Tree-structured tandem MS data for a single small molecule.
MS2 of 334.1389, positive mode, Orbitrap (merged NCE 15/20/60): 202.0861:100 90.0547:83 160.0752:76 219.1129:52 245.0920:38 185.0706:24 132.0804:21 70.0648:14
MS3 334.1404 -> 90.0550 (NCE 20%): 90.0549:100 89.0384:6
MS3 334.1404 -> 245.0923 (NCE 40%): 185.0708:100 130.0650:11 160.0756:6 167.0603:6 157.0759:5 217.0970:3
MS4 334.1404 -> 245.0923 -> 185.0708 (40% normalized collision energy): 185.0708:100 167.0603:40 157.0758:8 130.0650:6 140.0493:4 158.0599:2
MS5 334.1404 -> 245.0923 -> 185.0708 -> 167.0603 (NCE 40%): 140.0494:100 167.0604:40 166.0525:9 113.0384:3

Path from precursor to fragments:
C16H20N3O5+ -(C13H12N2O3)-> C3H8NO2+
C16H20N3O5+ -(C3H7NO2)-> C13H13N2O3+ -(C2H4O2)-> C11H9N2O+ -(H2O)-> C11H7N2+
ADDUCT	[M+H]+
FORMULA	C16H19N3O5
SMILES	c12ccccc1[nH]cc2CC(NC(=O)NCC(=O)OC)C(=O)OC
